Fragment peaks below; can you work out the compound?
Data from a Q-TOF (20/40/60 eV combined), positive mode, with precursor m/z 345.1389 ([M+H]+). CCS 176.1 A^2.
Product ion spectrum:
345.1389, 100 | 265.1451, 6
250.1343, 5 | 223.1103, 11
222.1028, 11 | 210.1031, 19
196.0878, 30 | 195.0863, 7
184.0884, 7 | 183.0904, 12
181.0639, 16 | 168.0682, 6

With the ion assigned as [M+H]+, the free molecule has mass 345.1389 - 1.0073 = 344.1316.
Elemental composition C17H20N4O2S (+2.7 ppm, RDBE 10), picked from 73 formulas within 10 ppm.
With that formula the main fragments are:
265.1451 C16H17N4+, loss of CH4O2S
250.1343 C16H16N3+, loss of CH5NO2S
222.1028 C14H12N3+, loss of C3H9NO2S
210.1031 C13H12N3+, loss of C4H9NO2S
196.0878 C12H10N3+, loss of C5H11NO2S
184.0884 C11H10N3+, loss of C6H11NO2S
168.0682 C11H8N2+, loss of C6H13N2O2S
Annotation: c1nc2c(C)cccc2c(N2CCC(NS(C)(=O)=O)CC2)c1C#N, C17H20N4O2S
